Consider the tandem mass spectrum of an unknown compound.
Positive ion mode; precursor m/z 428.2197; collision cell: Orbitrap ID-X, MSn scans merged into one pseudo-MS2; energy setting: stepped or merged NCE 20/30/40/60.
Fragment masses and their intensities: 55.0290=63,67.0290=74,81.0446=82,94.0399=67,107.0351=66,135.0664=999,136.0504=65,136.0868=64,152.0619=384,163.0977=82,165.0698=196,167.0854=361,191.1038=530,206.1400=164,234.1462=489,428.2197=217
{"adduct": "[M+H]+", "formula": "C24H25N7O", "groups": "amide; benzene ring; piperazine; pyrimidine", "smiles": "CCn1nnc2c(N3CCN(C(=O)Cc4ccc(-c5ccccc5)cc4)CC3)ncnc21"}
